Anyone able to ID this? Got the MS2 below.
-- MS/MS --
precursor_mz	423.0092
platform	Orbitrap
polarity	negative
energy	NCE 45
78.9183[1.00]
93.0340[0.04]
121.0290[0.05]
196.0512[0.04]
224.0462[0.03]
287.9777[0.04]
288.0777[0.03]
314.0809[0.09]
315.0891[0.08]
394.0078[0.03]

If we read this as [M-H]-, the neutral should be 423.0092 + 1.0073 = 424.0165 Da.
Allowing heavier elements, C19H13BrN4O3 fits at -1.5 ppm (RDBE 15).
The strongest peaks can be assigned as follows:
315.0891 C18H11N4O2-, loss of CHBrO
314.0809 C18H10N4O2-, loss of CH2BrO
287.9777 C12H7BrN3O-, loss of C7H5NO2
121.0290 C7H5O2-, loss of C12H7BrN4O
93.0340 C6H5O-, loss of C13H7BrN4O2
Assigned: 3-{3-[(2H-1,3-BENZODIOXOL-5-YL)AMINO]-6-BROMOIMIDAZO[1,2-A]PYRAZIN-2-YL}PHENOL / C19H13BrN4O3 / Oc1cccc(-c2nc3cnc(Br)cn3c2Nc2ccc3c(c2)OCO3)c1
